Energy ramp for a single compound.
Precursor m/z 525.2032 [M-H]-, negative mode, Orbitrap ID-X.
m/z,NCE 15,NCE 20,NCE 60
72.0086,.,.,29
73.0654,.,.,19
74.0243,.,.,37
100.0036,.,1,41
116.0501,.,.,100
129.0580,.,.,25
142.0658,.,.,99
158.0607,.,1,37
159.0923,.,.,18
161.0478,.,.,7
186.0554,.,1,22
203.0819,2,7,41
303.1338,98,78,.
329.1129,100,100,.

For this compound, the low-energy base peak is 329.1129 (C17H17N2O5-) and the high-energy base peak is 116.0501 (C8H6N-).
Interpreted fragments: 329.1129 C17H17N2O5-; 303.1338 C16H19N2O4-; 203.0819 C11H11N2O2-; 186.0554 C11H8NO2-; 159.0923 C10H11N2-; 158.0607 C10H8NO-; 142.0658 C10H8N-; 129.0580 C9H7N-
Suggest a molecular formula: C31H30N2O6
SMILES: O=C(OC(C)(C)C)n1cc(CC(NC(=O)OCC2c3ccccc3-c3ccccc32)C(=O)O)c2ccccc21
Molecule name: Fmoc-D-Trp(Boc)-OH
